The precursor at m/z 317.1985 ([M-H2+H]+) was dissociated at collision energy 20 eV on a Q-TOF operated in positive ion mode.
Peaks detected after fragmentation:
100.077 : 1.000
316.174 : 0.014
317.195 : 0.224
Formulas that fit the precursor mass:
C16H31ClN2O2 (-1.7 ppm), C10H26N10S (+1.9 ppm), C17H26N4O2 (+4.1 ppm), C12H26F4N4O (+8.2 ppm), C10H23FN10O (+8.9 ppm); 14 CHNOPSFCl formulas within 10 ppm
Formula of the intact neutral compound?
C17H26N4O2
What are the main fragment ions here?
100.077 C5H10NO+
Name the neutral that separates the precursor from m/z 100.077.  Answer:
C12H15N3O
Molecular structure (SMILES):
Cc1ccc(CCNC(=O)NCCNC(=O)C2CCCC2)cn1
